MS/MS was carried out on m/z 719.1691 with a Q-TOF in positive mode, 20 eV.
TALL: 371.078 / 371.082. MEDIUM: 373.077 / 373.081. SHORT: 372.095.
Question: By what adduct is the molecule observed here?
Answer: [2M+Na]+
Question: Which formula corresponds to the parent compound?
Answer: C15H16N4O4S
Question: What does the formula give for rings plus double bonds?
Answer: 10
